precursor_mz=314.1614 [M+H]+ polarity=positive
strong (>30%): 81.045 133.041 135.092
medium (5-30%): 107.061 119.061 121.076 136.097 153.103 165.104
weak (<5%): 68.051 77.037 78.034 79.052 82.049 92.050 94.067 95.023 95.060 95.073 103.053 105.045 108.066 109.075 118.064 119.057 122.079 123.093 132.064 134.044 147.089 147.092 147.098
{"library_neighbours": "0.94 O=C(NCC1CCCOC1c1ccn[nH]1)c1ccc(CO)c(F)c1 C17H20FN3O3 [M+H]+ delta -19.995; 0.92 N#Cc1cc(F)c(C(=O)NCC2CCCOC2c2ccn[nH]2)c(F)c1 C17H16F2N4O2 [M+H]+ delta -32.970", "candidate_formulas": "C16H19N5O2 (+0.8 ppm), C13H20FN5O3 (-2.9 ppm), C11H20ClN9 (+3.5 ppm), C14H24N3O3P (-4.5 ppm), C10H24ClN5O4 (+7.8 ppm); 26 CHNOPSFCl formulas within 10 ppm", "formula": "C16H19N5O2", "smiles": "Cn1c(C#N)ccc1C(=O)NCC1CCCOC1c1ccn[nH]1", "instrument": "Bruker timsTOF Pro 2", "collision_energy": "40 eV", "ccs": "179.9"}
